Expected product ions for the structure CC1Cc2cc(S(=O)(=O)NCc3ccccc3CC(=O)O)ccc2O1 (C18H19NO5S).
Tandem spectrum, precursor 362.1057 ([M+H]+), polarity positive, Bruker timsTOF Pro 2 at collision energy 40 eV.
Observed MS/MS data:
197.0274:0.30 149.0596:0.86 133.0655:1.00 121.0651:0.91 105.0708:0.14
103.0540:0.15 93.0705:0.55 91.0542:0.12
Collision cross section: 183.9
